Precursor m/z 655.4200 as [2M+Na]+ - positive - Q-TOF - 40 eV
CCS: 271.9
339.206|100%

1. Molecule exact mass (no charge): 316.2151
2. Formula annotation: C19H28N2O2
3. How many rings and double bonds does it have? 7
4. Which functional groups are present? amide
5. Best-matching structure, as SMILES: CC(C)(C)c1cnc(CCC(=O)N2CC3(CCC3)C2C2CC2)o1
